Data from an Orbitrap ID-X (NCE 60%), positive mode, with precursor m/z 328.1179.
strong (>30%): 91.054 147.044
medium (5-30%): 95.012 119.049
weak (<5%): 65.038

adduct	[M+H]+
formula	C18H17NO5
smiles	COc1ccccc1OCC(=O)NCc1ccc(-c2ccco2)o1
